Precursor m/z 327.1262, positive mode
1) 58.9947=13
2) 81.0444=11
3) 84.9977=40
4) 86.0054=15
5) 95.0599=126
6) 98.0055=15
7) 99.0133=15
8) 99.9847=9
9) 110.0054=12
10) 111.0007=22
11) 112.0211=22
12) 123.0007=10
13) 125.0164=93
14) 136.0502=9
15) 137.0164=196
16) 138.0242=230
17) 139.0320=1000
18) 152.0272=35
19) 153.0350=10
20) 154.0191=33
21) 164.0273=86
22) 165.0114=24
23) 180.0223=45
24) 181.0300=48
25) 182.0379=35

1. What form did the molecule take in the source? [M+H]+
2. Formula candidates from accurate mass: C14H24F2O2S2 (+1.1 ppm), C15H20FN2O3P (-1.9 ppm), C17H18N4OS (-3.7 ppm); 28 CHNOPSFCl formulas within 5 ppm
3. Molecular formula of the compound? C17H18N4OS
4. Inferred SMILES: Cc1nc2sccn2c1C(=O)NN=Cc1ccc(C(C)C)cc1
5. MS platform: Orbitrap ID-X
6. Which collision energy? 60% (normalized)
